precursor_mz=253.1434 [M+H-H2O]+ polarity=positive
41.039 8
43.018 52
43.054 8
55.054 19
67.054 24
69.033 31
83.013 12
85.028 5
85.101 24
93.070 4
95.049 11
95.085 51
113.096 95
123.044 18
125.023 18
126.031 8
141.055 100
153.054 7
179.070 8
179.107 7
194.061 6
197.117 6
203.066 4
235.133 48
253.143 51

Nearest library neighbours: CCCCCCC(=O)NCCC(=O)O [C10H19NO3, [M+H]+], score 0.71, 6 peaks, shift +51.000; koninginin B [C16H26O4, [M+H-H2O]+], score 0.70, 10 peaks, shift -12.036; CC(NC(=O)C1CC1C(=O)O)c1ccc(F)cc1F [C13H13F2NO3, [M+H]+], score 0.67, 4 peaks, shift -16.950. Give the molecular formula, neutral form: C14H22O5. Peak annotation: 235.133 C14H19O3+, 141.055 C7H9O3+, 113.096 C7H13O+, 95.085 C7H11+, 43.018 C2H3O+. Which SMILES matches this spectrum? Cc1c(O)cc(CC(O)C(C)C(O)C(C)C)oc1=O. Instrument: Orbitrap ID-X, MSn scans merged into one pseudo-MS2. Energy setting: merged NCE 15/20/40/60.
